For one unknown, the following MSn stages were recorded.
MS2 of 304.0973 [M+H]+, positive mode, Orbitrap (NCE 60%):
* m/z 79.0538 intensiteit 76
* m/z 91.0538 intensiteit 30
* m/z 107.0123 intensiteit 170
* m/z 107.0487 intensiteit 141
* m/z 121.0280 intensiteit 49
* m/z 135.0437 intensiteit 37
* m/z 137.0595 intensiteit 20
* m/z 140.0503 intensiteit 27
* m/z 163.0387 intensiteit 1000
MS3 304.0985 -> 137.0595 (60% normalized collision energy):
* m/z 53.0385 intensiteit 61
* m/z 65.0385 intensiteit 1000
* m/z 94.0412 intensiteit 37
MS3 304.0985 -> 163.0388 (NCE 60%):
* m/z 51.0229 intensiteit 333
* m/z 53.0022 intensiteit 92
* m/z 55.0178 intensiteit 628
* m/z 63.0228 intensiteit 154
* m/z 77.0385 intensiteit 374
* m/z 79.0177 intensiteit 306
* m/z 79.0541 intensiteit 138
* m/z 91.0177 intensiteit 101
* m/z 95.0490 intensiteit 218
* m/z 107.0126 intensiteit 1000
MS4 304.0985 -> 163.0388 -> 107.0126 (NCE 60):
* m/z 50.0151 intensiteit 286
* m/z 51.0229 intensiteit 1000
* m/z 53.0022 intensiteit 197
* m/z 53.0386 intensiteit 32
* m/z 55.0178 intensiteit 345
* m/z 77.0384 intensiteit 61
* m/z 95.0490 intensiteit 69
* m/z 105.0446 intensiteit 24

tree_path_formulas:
C16H15FNO4+ -(C8H6FNO2)-> C8H9O2+
C16H15FNO4+ -(C7H8FNO)-> C9H7O3+ -(C3H4O)-> C6H3O2+
What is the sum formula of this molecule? C16H14FNO4
Structure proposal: Fc1ccc(NC(=O)c2cccc3c2OCCO3)cc1OC
